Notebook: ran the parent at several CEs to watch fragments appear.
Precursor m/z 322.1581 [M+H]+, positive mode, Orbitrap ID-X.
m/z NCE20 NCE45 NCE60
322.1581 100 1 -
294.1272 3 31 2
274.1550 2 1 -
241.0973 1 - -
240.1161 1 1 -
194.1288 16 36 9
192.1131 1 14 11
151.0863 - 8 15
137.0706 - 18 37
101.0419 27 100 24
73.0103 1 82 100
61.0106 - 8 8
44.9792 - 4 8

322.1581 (C16H24N3O2S+) dominates at low energy and 73.0103 (C3H5S+) at high energy.
- Give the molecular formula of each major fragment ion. 294.1272 C14H20N3O2S+; 194.1288 C10H16N3O+; 192.1131 C10H14N3O+; 151.0863 C8H11N2O+; 137.0706 C7H9N2O+; 101.0419 C5H9S+; 73.0103 C3H5S+
- Assigned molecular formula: C16H23N3O2S
- Can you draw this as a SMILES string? COc1cncc(N2CCN(C(=O)C3(SC)CCC3)CC2)c1
